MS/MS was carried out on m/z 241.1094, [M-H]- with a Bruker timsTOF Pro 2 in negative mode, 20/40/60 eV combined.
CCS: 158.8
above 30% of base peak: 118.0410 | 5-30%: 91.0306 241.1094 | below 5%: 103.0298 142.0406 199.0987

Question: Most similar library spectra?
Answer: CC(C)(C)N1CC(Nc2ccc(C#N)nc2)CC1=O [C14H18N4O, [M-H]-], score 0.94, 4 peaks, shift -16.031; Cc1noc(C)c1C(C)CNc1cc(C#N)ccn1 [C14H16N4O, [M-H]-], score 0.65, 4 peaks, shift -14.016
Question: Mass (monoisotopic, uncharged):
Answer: 242.1168
Question: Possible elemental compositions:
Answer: C13H14N4O (-0.3 ppm), C5H16ClFN8 (-1.5 ppm), C7H19ClN4O3 (+8.7 ppm); 13 CHNOPSFCl formulas within 10 ppm
Question: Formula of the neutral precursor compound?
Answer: C13H14N4O
Question: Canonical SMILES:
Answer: N#Cc1ccc(NC2CC(=O)N(C3CC3)C2)cn1
